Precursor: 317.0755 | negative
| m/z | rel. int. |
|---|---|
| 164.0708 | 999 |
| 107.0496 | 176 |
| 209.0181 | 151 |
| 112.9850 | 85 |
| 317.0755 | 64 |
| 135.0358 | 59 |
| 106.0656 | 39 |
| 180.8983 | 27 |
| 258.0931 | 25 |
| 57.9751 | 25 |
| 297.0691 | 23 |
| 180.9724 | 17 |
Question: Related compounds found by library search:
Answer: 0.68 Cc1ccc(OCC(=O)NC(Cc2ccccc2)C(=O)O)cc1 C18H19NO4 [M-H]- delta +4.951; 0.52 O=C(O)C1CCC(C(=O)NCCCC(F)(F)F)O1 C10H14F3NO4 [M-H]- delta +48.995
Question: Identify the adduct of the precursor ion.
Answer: [M-H]-
Question: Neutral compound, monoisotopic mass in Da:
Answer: 318.0838
Question: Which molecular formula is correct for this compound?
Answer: C16H15FN2O2S
Question: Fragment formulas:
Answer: 164.0708 C9H10NO2-, 107.0496 C7H7O-, 106.0656 C7H8N-
Question: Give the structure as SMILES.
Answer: Cc1ccccc1OCC(=O)NC(=S)Nc1ccccc1F
Question: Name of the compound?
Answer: N-[(2-fluorophenyl)carbamothioyl]-2-(2-methylphenoxy)acetamide
Question: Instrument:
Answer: Orbitrap ID-X
Question: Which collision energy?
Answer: NCE 15%
